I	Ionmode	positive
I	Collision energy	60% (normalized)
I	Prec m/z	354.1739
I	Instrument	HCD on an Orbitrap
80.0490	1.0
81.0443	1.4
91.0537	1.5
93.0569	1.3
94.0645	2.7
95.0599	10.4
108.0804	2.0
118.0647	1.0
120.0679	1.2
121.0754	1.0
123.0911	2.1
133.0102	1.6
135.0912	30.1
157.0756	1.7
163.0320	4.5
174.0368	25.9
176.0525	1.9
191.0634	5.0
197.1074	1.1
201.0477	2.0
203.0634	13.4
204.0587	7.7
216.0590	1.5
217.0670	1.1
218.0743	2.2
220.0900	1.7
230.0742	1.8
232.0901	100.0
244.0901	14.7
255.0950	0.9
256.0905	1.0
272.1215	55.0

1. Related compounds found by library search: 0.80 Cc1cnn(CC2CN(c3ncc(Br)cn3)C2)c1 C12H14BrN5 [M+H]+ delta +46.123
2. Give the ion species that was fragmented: [M+H]+
3. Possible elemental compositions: C11H24F5N5S (-1.8 ppm), C19H23N5S (-2.2 ppm), C20H29Cl2N (-3.1 ppm), C11H22ClF2N9 (+3.2 ppm); 23 CHNOPSFCl formulas within 5 ppm
4. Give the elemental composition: C19H23N5S
5. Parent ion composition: C19H24N5S+
6. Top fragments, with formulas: 272.1215 C15H18N3S+; 232.0901 C12H14N3S+; 135.0912 C8H11N2+
7. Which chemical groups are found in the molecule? thiophene; pyrazole; pyrimidine
8. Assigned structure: Cc1cnn(CC2CN(c3nc(C)nc4sc5c(c34)CCCC5)C2)c1
